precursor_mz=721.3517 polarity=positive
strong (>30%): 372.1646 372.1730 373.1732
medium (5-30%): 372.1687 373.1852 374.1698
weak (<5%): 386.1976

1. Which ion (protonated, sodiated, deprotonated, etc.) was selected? [2M+Na]+
2. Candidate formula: C18H24FN3O3
3. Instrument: Bruker timsTOF Pro 2
4. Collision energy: 20 eV
5. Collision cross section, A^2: 256.1
